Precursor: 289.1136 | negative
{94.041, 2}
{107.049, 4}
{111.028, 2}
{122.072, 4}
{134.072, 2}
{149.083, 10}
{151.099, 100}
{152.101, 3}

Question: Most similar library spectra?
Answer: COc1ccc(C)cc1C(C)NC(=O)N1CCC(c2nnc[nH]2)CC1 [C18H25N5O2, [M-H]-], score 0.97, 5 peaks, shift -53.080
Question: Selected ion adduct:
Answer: [M-H]-
Question: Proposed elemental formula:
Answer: C14H18N4OS
Question: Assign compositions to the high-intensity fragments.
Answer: 151.099 C7H11N4-; 149.083 C7H9N4-; 122.072 C6H8N3-; 107.049 C7H7O-
Question: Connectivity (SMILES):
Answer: O=C(CCc1cccs1)N1CCC(c2nnc[nH]2)CC1
Question: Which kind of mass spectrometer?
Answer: Bruker timsTOF Pro 2
Question: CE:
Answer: 40 eV
Question: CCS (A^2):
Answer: 176.1
